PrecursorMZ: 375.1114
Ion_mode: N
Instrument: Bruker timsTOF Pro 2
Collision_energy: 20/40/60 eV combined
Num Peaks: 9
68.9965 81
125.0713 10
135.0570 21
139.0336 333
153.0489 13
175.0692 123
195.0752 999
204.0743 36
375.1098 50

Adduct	[M-H]-
Neutral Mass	376.1181
Formula	C15H19F3N4O2S
Smiles	Cc1cc(C)nc(SCC(=O)N2CCCC2C(=O)NCC(F)(F)F)n1
Name	1-{2-[(4,6-dimethylpyrimidin-2-yl)sulfanyl]acetyl}-N-(2,2,2-trifluoroethyl)pyrrolidine-2-carboxamide
